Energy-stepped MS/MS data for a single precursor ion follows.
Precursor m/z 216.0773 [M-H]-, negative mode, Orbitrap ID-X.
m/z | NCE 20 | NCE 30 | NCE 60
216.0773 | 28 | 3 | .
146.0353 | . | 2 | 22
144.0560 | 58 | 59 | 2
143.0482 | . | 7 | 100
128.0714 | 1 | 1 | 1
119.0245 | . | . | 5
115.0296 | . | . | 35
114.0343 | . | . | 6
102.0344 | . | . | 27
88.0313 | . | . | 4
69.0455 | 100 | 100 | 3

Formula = C11H11N3O2
Smiles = CCn1cnnc1-c1ccc(C(=O)O)cc1
